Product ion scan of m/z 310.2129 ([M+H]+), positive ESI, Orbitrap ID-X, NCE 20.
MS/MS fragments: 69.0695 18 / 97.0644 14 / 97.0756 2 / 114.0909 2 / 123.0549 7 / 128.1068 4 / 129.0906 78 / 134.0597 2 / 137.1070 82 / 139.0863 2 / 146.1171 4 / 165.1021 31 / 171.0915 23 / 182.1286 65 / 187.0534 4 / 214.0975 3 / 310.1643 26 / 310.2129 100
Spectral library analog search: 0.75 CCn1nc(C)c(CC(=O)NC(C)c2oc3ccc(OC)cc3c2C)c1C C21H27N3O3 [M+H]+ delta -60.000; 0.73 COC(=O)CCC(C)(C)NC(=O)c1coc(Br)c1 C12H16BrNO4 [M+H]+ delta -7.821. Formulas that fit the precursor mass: C9H27N9OS (-1.0 ppm), C16H27N3O3 (+1.2 ppm), C14H29F2N3S (+1.9 ppm), C14H32NO4P (-4.1 ppm); 8 CHNOPSFCl formulas within 5 ppm. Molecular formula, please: C16H27N3O3. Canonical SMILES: CCn1nc(C)c(CC(=O)NC(C)(C)CCC(=O)OC)c1C.
